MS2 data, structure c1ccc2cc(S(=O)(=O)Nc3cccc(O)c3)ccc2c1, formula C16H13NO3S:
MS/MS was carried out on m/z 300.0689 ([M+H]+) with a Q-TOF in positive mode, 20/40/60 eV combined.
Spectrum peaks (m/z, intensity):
**intense (30-100%)** 109.053 / 127.055
**moderate (5-30%)** 80.050 / 81.058 / 124.040 / 191.017
**faint (0-5%)** 126.047 / 155.061
Collision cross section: 166.1
